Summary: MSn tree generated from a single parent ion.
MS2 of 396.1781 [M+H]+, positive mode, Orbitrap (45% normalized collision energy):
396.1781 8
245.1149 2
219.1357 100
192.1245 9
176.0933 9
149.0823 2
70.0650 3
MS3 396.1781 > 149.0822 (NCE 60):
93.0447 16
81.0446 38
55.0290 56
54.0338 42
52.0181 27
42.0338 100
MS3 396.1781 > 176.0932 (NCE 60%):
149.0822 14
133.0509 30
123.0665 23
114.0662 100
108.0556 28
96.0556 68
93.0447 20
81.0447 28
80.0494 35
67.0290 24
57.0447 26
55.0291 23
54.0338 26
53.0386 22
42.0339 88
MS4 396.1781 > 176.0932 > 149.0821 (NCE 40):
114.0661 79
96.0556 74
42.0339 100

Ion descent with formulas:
C19H22N7O3+ -(C11H12N2O3)-> C8H10N5+ -(CHN)-> C7H9N4+
FORMULA: C19H21N7O3
SMILES: c1c(N2CCN(C(=O)Nc3ccc4c(c3)OCCO4)CC2)cnn2c(C)nnc12
NAME: N-(2,3-DIHYDRO-1,4-BENZODIOXIN-6-YL)-4-{3-METHYL-[1,2,4]TRIAZOLO[4,3-B]PYRIDAZIN-7-YL}PIPERAZINE-1-CARBOXAMIDE
